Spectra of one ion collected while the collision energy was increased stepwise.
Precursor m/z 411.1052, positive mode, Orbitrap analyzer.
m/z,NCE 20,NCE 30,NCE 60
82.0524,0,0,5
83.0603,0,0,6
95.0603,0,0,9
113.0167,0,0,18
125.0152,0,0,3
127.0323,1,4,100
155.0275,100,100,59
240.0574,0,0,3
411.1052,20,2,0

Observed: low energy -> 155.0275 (C6H7N2OS+) base peak; high energy -> 127.0323 (C5H7N2S+) base peak.
ADDUCT	[M+H]+
FRAGMENTS	155.0275 C6H7N2OS+; 127.0323 C5H7N2S+; 113.0167 C4H5N2S+
FORMULA	C21H19ClN4OS
SMILES	c1ccccc1C1=NN(C(=O)CSc2nccn2C)C(c2ccc(Cl)cc2)C1
